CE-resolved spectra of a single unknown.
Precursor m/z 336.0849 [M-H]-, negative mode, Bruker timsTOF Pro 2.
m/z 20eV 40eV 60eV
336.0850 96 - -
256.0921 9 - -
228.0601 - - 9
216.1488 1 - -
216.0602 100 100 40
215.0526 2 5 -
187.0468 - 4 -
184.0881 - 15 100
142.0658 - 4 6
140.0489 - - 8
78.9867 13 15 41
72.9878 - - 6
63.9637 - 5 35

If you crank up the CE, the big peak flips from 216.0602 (C11H10N3S-) to 184.0881 (C11H10N3-).
1. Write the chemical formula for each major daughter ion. 216.0602 C11H10N3S-, 184.0881 C11H10N3-, 78.9867 CH3O2S-, 63.9637 O2S-
2. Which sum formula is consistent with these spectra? C15H19N3O2S2
3. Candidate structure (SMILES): S(C)(=O)(=O)CCCSc1n[nH]c(-c2ccc3c(c2)CCC3)n1
